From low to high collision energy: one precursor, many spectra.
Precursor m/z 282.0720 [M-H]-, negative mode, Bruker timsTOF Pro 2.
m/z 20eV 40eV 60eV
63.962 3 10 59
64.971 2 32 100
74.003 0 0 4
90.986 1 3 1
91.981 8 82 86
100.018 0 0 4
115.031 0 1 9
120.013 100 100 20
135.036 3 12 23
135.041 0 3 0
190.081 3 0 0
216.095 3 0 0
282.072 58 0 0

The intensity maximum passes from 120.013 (C3H6NO2S-) at low energy to 64.971 (HO2S-) at high energy.
{"fragments": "135.036 C7H4FN2-, 120.013 C3H6NO2S-, 91.981 CH2NO2S-, 64.971 HO2S-, 63.962 O2S-", "formula": "C12H14FN3O2S", "smiles": "C(CNc1ccc(C#N)cc1F)N1CCCS1(=O)=O"}
